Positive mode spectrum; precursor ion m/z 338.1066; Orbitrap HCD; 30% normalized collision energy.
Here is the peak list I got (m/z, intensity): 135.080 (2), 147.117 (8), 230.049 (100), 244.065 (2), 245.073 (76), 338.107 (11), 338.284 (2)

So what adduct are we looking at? [M+H]+
Composition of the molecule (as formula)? C17H15N5OS
What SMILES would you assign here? CCC(Oc1ccccc1)c1nn2c(-c3cccnc3)nnc2s1
